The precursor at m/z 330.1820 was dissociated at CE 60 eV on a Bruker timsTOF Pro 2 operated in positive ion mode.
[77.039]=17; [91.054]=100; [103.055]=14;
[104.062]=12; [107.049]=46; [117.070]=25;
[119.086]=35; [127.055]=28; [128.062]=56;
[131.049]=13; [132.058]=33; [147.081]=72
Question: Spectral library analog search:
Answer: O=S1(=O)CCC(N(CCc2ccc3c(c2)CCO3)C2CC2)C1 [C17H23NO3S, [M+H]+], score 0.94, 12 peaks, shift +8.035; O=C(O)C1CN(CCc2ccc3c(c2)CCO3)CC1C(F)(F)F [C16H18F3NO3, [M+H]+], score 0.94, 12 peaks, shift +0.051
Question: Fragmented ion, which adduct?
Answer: [M+H]+
Question: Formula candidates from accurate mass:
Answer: C12H29Cl2N5O (-0.6 ppm), C18H23N3O3 (+2.4 ppm), C9H28N7O2PS (-4.7 ppm), C15H24F5NO (-9.4 ppm), C11H28N3O6P (+9.6 ppm); 36 CHNOPSFCl formulas within 10 ppm
Question: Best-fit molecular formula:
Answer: C18H23N3O3
Question: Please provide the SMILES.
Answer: Cc1nnc(C2CN(CCc3ccc4c(c3)CCO4)CC(C)O2)o1
